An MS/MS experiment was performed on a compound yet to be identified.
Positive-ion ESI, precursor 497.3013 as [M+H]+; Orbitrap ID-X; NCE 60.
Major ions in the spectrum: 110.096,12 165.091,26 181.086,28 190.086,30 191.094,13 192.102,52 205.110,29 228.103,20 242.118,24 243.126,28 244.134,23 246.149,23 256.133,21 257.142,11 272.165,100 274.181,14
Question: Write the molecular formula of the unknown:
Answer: C29H40N2O5
Question: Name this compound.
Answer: challenge-213
Question: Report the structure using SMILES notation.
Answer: CCC1C[N+]2([O-])CCc3cc(OC)c(OC)cc3C2CC1CC1NCCc2cc(OC)c(OC)cc21
